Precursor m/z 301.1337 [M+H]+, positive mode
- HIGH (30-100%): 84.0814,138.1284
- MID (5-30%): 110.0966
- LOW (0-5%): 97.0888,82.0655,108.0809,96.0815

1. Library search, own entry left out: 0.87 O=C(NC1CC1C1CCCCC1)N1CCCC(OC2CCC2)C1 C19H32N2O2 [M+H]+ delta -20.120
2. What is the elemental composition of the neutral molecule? C12H20N4O3S
3. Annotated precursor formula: C12H21N4O3S+
4. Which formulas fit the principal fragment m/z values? 84.0814 C5H10N+, 82.0655 C5H8N+
5. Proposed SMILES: O=S(=O)(CC1CC1)N1CCCC(n2cc(CO)nn2)C1
6. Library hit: [1-(1-cyclopropylmethanesulfonylpiperidin-3-yl)-1H-1,2,3-triazol-4-yl]methanol
7. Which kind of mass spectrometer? Bruker timsTOF Pro 2
8. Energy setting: 40 eV
9. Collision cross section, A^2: 166.7
